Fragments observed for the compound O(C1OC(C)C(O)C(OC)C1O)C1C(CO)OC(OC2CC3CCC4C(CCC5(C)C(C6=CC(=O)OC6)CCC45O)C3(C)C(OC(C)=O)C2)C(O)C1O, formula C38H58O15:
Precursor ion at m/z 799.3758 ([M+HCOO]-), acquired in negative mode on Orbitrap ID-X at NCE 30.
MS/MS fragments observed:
59.0134/100
71.0135/73
113.0241/54
161.0456/51
